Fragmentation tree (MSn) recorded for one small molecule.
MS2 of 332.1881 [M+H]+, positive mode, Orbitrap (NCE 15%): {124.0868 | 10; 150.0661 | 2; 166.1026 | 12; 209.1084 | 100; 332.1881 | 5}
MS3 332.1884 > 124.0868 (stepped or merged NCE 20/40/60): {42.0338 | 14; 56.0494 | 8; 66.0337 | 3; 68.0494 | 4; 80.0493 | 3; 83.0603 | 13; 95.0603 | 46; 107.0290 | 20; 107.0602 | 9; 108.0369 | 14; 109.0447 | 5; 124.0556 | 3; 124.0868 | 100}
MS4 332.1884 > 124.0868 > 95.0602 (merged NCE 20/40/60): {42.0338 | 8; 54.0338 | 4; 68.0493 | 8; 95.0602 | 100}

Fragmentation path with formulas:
C17H23FN5O+ -(C11H13FN2O)-> C6H10N3+ -(CH3N)-> C5H7N2+
Empirical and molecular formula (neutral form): C17H22FN5O
What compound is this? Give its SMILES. Cc1nccc(CNC(=O)NC(C)c2cc(F)ccc2N(C)C)n1
